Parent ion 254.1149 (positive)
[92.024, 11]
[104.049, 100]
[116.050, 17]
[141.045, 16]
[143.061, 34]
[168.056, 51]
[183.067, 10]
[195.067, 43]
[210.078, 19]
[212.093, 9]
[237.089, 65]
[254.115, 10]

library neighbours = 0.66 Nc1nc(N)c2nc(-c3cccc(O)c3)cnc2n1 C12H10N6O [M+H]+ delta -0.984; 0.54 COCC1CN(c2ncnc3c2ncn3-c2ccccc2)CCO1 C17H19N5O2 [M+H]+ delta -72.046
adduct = [M+H]+
neutral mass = 253.1076
formula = C12H11N7
class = Organoheterocyclic compounds / Pteridines and derivatives
groups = benzene ring; pyrimidine
smiles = Nc1nc(N)c2nc(-c3ccccc3)c(N)nc2n1
name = triamterene
instrument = Orbitrap ID-X
collision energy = 60% (normalized)
